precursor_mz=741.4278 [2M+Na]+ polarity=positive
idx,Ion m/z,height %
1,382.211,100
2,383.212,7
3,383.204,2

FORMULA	C20H29N3O3
INSTRUMENT	Bruker timsTOF Pro 2
COLLISION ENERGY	40 eV
CCS	276.7
